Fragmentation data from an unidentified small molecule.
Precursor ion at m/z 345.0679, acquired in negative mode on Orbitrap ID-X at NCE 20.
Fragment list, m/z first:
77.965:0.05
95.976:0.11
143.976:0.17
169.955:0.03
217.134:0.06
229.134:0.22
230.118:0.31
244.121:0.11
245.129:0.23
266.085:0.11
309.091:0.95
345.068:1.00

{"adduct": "[M-H]-", "formula": "C14H19ClN2O4S", "smiles": "O=C(NC(C)C1CC2CCC1C2)c1cc(S(N)(=O)=O)c(Cl)o1"}
